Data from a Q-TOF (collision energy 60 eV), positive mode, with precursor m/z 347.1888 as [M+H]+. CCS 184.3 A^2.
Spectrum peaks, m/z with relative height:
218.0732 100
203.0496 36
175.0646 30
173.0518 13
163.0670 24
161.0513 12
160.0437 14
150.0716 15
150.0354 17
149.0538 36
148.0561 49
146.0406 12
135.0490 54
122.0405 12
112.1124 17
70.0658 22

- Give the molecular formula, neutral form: C18H23FN4O2
- Report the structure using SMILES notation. CC(O)CC1CCCN1C(=O)Nc1cc(-c2ccc(F)cc2)n(C)n1
